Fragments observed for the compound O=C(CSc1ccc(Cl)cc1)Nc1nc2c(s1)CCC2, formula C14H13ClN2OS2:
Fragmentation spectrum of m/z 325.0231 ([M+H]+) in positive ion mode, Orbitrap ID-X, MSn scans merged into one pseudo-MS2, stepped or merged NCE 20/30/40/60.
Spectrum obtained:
30-100% at m/z 325.023; 141.048.
5-30% at m/z 156.987; 99.026; 82.065; 65.038.
0-5% at m/z 140.040; 114.037; 97.011; 80.049; 58.995; 55.054; 44.979; 43.029; 41.039.
